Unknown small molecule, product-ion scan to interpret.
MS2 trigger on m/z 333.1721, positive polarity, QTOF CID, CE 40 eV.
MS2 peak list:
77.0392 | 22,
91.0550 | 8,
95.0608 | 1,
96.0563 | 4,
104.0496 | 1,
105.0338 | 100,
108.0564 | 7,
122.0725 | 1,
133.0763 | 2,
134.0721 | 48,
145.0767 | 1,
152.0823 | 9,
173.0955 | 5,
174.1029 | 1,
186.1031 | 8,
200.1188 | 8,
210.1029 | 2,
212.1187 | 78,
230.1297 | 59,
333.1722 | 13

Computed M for [M+H]+: 333.1721 - 1.0073 = 332.1648
A 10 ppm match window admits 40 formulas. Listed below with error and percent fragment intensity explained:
C17H21FN4O2 -0.1 ppm, 96%
C20H20N4O +3.3 ppm, 96%
C10H18F2N10O +4.6 ppm, 96%
Coverage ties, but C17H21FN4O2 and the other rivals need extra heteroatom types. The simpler C20H20N4O is right (+3.3 ppm; RDBE 13).
Taking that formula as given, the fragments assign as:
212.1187 C13H14N3+, loss of C7H7NO
200.1188 C12H14N3+, loss of C8H7NO
186.1031 C11H12N3+, loss of C9H9NO
134.0721 C7H8N3+, loss of C13H13NO
108.0564 C5H6N3+, loss of C15H15NO
105.0338 C7H5O+, loss of C13H16N4; benzoyl
96.0563 C4H6N3+, loss of C16H15NO
91.0550 C7H7+, loss of C13H14N4O; benzyl/tropylium
77.0392 C6H5+, loss of C14H16N4O; phenyl
Rough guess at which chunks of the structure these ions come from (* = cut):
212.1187 *C1CCc2nnc(Cc3ccccc3)n2C1
200.1188 *CCc1nnc(Cc2ccccc2)n1C*
134.0721 *Cc1nnc2n1CC(*)CC2
105.0338 *C(=O)c1ccccc1
Hence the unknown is O=C(NC1CCc2nnc(Cc3ccccc3)n2C1)c1ccccc1, corresponding to C20H20N4O.
